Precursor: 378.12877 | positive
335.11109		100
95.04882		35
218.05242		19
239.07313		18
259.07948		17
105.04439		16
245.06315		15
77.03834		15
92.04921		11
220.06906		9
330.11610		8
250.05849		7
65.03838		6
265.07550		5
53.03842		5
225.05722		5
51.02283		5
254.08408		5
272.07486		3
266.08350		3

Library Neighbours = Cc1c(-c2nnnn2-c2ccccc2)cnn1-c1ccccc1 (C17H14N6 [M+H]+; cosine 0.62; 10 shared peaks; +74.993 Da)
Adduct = [M+H]+
Candidate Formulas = C16H14F3N7O (+0.8 ppm), C18H20FN3O3S (+1.5 ppm), C13H24ClN7S2 (-2.2 ppm), C10H25ClN5O6P (-4.3 ppm), C12H23Cl2F2N5O2 (+4.8 ppm); 56 CHNOPSFCl formulas within 5 ppm
Formula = C16H14F3N7O
Precursor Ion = C16H15F3N7O+
Fragments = 220.06906 C8H9F3N3O+; 77.03834 C6H5+; 53.03842 C4H5+
Smiles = FC(F)(F)c1nc(N2CCOCC2)ncc1-c1nnnn1-c1ccccc1
Name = 4-[5-(1-phenyl-1H-tetraazol-5-yl)-4-(trifluoromethyl)-2-pyrimidinyl]morpholine
Instrument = Orbitrap ID-X
Collision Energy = NCE 60%
